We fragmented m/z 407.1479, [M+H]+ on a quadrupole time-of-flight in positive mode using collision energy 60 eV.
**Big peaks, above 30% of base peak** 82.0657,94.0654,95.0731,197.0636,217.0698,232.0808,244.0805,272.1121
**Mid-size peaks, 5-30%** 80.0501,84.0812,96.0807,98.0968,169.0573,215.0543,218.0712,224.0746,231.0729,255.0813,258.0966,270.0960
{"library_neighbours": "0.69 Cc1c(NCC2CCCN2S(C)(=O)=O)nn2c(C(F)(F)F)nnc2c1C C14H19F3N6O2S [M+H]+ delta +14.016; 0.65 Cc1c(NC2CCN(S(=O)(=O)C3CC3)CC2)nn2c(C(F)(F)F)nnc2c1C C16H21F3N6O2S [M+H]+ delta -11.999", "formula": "C15H21F3N6O2S", "precursor_ion": "C15H22F3N6O2S+", "smiles": "Cc1c(NCC2CCN(S(C)(=O)=O)CC2)nn2c(C(F)(F)F)nnc2c1C"}
